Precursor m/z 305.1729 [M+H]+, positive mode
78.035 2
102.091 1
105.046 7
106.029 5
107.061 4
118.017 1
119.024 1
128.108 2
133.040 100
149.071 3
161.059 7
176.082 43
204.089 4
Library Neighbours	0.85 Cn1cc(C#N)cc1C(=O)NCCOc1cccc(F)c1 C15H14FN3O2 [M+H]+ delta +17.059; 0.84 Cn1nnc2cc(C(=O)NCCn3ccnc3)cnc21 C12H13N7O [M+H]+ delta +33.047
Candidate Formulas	C14H20N6O2 (+2.8 ppm), C14H28N2OS2 (+4.3 ppm), C8H22F2N6O4 (-4.7 ppm), C19H22F2O (+5.8 ppm), C9H20F4N6O (+7.1 ppm); 24 CHNOPSFCl formulas within 10 ppm
Formula	C14H20N6O2
Groups	amide; tertiary amine; pyridine
Smiles	Cn1nnc2cc(C(=O)NCCN3CCCOCC3)cnc21
Name	3-methyl-N-[2-(1,4-oxazepan-4-yl)ethyl]-3H-[1,2,3]triazolo[4,5-b]pyridine-6-carboxamide
Instrument	Bruker timsTOF Pro 2
Collision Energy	40 eV
Ccs	177.1
